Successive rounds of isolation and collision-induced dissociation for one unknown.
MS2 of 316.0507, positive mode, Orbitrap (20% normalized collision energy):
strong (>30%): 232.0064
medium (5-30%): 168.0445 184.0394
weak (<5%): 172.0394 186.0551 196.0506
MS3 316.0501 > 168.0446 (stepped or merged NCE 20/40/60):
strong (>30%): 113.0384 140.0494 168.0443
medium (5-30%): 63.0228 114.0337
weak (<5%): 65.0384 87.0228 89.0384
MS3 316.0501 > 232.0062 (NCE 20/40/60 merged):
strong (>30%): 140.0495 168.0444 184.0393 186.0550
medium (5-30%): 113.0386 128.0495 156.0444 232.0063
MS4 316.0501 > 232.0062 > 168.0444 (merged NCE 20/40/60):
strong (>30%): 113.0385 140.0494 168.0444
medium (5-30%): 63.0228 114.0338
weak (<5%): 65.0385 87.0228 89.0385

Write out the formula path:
C13H10N5O3S+ -(C2H4N4O2S)-> C11H6NO+
C13H10N5O3S+ -(C2H4N4)-> C11H6NO3S+ -(O2S)-> C11H6NO+
- How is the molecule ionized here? [M+H]+
- Top-ranked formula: C13H9N5O3S
- Output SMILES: c12c3ccc(S(=O)(=O)Nc4ncn[nH]4)c1cccc2C(=O)N3
